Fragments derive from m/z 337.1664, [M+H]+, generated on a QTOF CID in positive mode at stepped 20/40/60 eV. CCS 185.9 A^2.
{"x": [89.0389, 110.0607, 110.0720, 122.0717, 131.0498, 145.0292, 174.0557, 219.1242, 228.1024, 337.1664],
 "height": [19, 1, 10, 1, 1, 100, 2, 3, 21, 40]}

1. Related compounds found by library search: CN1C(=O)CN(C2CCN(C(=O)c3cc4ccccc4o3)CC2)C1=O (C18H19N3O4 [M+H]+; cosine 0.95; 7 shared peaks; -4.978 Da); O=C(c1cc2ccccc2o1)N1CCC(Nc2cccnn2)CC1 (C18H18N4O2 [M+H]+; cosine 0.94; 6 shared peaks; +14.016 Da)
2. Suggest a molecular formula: C19H20N4O2
3. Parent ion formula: C19H21N4O2+
4. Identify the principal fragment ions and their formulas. 228.1024 C14H14NO2+, 145.0292 C9H5O2+, 89.0389 C7H5+
5. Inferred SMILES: CN(c1cccnn1)C1CCN(C(=O)c2cc3ccccc3o2)CC1
